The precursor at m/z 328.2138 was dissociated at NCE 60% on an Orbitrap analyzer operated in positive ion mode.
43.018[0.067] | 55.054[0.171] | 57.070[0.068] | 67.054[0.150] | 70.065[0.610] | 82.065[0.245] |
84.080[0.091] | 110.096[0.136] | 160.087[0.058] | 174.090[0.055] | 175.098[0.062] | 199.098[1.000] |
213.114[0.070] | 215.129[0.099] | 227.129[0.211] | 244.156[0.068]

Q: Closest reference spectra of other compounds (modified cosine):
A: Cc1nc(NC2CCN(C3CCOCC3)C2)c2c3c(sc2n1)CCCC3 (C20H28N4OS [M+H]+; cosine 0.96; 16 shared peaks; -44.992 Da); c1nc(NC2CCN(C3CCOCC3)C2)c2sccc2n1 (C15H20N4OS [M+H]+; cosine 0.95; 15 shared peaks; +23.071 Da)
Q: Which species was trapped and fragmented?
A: [M+H]+
Q: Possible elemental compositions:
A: C18H25N5O (+1.9 ppm), C14H30FNO6 (+2.5 ppm), C16H30N3O2P (-3.2 ppm), C17H30ClN3O (-3.7 ppm); 8 CHNOPSFCl formulas within 5 ppm
Q: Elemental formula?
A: C18H25N5O
Q: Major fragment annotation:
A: 227.129 C13H15N4+; 215.129 C12H15N4+; 199.098 C11H11N4+; 110.096 C7H12N+; 82.065 C5H8N+; 70.065 C4H8N+; 67.054 C5H7+; 55.054 C4H7+
Q: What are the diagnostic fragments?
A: 70.065 = pyrrolinium (proline/pyrrolidine immonium), 57.070 = butyl cation
Q: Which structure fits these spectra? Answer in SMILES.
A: c1cn2nc(C3CC3)cc2c(NC2CCN(C3CCOCC3)C2)n1
